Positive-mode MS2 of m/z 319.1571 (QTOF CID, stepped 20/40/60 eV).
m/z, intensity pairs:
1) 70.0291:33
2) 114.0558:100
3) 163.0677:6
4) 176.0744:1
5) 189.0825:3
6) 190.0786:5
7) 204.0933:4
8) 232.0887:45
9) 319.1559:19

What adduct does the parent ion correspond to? [M+H]+. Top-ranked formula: C16H19FN4O2. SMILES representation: N#Cc1c(F)cccc1N1CCN(C(=O)N2CCOCC2)CC1. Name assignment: 2-fluoro-6-[4-(morpholine-4-carbonyl)piperazin-1-yl]benzonitrile.
